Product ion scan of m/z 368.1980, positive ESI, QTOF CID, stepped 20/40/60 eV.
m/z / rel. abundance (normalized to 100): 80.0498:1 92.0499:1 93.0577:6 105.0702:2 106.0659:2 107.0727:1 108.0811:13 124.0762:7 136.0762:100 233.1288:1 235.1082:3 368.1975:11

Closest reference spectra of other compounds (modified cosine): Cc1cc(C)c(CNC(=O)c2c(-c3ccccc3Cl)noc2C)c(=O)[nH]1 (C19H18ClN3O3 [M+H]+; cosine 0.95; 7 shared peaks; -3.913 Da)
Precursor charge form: [M+H]+
Possible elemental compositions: C16H28F3N3OS (+0.6 ppm), C21H25N3O3 (+3.1 ppm), C17H29F3NO2P (+5.2 ppm), C16H34ClN3S2 (+6.7 ppm), C14H30FN5OS2 (+8.6 ppm); 47 CHNOPSFCl formulas within 10 ppm
Chemical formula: C21H25N3O3
For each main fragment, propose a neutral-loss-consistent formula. 136.0762 C8H10NO+, 124.0762 C7H10NO+, 108.0811 C7H10N+, 93.0577 C6H7N+
Write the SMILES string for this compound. Cc1cc(C)c(CNC(=O)C2CC(=O)N(CCc3ccccc3)C2)c(=O)[nH]1
